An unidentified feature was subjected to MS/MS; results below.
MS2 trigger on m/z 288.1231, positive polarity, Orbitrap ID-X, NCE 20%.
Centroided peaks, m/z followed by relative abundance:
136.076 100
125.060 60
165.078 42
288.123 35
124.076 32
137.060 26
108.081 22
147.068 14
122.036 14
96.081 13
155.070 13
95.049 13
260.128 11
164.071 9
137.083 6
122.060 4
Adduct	[M+H-H2O]+
Neutral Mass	305.1263
Precursor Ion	C16H18NO4+
Fragments	165.078 C9H11NO2+, 137.060 C8H9O2+, 136.076 C8H10NO+, 125.060 C7H9O2+, 124.076 C7H10NO+
Formula	C16H19NO5
Rdbe	8
Groups	amide, alcohol, methoxy, benzene ring, furan
Smiles	COc1ccccc1OCC(=O)NCC(C)(O)c1ccco1
